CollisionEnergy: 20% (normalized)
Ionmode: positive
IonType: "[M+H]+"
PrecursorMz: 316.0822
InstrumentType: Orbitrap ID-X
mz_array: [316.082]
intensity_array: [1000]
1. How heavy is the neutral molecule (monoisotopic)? 315.0750
2. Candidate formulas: C9H13N7O4S (-0.2 ppm), C14H13ClF3N3 (-0.3 ppm), C9H19ClN3O5P (-0.5 ppm), C12H9F4N5O (+1.9 ppm); 25 CHNOPSFCl formulas within 5 ppm
3. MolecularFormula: C14H13ClF3N3
